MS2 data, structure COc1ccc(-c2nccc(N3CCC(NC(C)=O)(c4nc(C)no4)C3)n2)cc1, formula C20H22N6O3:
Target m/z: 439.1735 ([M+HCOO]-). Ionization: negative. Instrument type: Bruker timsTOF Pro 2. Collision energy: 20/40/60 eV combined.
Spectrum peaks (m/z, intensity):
strong (>30%): 309.1363 393.1689
medium (5-30%): 267.1249
weak (<5%): 185.0593
Collision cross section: 290.0
